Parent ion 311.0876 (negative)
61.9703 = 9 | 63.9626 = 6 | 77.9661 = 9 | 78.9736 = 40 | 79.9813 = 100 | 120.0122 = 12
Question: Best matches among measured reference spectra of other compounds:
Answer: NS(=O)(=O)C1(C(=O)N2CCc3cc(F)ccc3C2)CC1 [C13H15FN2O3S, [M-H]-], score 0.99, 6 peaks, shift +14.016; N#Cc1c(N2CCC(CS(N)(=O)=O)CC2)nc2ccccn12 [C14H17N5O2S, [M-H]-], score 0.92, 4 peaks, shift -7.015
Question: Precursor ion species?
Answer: [M-H]-
Question: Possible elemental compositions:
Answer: C15H21O3PS (-0.1 ppm), C14H17FN2O3S (+1.6 ppm), C12H19F3N2S2 (+2.2 ppm), C9H18ClFN6OS (+4.3 ppm), C8H17ClF4N4O2 (-8.8 ppm); 55 CHNOPSFCl formulas within 10 ppm
Question: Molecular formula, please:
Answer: C14H17FN2O3S
Question: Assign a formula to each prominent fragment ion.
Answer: 120.0122 C3H6NO2S-; 79.9813 H2NO2S-; 78.9736 HNO2S-
Question: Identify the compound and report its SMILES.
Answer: Cc1cc(F)cc2c1CN(C(=O)C1(S(N)(=O)=O)CC1)CC2
Question: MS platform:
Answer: Bruker timsTOF Pro 2
Question: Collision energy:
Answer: 60 eV
Question: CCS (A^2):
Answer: 169.5
